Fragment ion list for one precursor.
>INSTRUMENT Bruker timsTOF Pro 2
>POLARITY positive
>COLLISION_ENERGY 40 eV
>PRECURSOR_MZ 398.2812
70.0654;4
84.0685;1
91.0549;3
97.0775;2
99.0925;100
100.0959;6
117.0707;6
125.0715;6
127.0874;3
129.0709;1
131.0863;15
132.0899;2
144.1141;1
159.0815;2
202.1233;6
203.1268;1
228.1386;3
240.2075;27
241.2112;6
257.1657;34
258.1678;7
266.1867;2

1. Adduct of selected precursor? [M+H]+
2. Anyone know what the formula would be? C24H35N3O2
3. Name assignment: N-(3-methylcyclohexyl)-2-(4-{2-[(1S,2R)-2-phenylcyclopropyl]acetyl}piperazin-1-yl)acetamide
4. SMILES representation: CC1CCCC(NC(=O)CN2CCN(C(=O)CC3CC3c3ccccc3)CC2)C1
